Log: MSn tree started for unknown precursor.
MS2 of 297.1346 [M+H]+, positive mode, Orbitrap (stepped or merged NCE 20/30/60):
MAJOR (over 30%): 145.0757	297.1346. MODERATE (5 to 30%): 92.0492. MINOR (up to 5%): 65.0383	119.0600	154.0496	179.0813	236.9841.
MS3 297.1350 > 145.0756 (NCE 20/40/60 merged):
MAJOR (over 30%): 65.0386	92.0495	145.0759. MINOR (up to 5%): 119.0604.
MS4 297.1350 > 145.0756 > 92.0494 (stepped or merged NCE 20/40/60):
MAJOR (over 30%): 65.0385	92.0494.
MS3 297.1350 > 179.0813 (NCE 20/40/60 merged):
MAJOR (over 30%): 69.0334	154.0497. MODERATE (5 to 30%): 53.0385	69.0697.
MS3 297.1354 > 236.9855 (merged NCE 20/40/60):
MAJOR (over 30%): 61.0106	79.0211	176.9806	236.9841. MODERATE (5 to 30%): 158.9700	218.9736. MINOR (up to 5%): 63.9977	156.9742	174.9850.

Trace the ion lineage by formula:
C16H17N4O2+ -(C7H8N2O2)-> C9H9N2+ -(C3H3N)-> C6H6N+
C16H17N4O2+ -(C7H6N2)-> C9H11N2O2+
Candidate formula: C16H16N4O2. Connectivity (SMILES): CC(NC(=O)c1cc(C2CC2)on1)c1nc2ccccc2[nH]1.
